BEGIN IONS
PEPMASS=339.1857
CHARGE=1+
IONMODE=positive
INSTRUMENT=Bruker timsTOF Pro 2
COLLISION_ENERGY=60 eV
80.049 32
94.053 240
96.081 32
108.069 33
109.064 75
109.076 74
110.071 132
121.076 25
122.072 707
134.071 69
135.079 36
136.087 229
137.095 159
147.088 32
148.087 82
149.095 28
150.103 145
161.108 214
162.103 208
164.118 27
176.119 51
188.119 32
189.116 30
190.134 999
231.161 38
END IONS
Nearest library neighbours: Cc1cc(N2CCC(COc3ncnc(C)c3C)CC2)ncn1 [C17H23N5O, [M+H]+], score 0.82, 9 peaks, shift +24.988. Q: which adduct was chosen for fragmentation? [M+H]+. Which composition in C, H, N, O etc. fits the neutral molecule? C16H26N4O2S. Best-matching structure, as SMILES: Cc1cc(N2CCCC(N(C3CCC3)S(C)(=O)=O)CC2)ncn1.
